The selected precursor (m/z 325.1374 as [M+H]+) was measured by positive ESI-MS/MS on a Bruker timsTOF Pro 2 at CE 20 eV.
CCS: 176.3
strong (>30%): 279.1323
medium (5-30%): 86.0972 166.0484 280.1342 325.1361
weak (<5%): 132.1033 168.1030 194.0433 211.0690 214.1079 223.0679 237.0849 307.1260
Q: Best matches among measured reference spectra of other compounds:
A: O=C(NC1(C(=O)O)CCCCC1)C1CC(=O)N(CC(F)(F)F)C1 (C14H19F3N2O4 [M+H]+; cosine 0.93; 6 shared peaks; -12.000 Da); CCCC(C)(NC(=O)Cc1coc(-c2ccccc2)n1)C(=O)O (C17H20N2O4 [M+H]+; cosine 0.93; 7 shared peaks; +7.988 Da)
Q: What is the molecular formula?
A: C13H19F3N2O4
Q: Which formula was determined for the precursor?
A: C13H20F3N2O4+
Q: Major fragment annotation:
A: 279.1323 C12H18F3N2O2+, 166.0484 C6H7F3NO+, 86.0972 C5H12N+
Q: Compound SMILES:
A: CC(C)CC(NC(=O)C1CC(=O)N(CC(F)(F)F)C1)C(=O)O
